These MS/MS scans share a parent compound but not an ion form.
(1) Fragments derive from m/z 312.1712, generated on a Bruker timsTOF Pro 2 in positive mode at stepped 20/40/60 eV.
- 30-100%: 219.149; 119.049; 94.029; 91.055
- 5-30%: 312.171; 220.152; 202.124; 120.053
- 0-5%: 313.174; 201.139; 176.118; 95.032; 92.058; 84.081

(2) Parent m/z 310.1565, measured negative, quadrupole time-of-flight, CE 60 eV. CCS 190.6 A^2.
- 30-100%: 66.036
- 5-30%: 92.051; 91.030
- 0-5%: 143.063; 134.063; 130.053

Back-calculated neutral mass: 311.1639 from 312.1712 as [M+H]+, 311.1638 from 310.1565 as [M-H]-.
Question: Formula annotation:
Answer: C18H21N3O2
Question: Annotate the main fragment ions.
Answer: from the [M+H]+ precursor, 219.149 C13H19N2O+; 202.124 C13H16NO+; 119.049 C8H7O+; 94.029 C5H4NO+; 91.055 C7H7+
Question: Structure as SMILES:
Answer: Cc1ccc(C(=O)N2CCC(NC(=O)c3cc[nH]c3)CC2)cc1
